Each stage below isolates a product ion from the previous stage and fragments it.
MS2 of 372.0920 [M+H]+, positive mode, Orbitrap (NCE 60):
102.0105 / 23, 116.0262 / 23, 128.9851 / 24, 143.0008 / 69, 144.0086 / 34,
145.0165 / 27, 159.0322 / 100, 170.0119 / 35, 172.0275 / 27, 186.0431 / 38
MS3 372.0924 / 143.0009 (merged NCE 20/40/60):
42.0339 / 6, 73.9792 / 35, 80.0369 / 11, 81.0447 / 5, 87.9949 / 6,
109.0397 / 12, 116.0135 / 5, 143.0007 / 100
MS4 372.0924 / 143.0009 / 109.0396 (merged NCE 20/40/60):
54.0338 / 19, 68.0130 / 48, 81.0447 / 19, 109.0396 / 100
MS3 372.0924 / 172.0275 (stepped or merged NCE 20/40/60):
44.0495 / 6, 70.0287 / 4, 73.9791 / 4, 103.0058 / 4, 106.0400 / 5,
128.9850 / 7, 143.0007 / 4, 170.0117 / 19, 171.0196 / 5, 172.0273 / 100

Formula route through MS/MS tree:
C16H17ClF2N3O3+, minus C11H13F2NO2 gives C5H4ClN2O+
C16H17ClF2N3O3+, minus C10H10F2O2 gives C6H7ClN3O+
FORMULA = C16H16ClF2N3O3
SMILES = COc1ncc(Cl)c(N2CCOC(c3ccc(OC(F)F)cc3)C2)n1
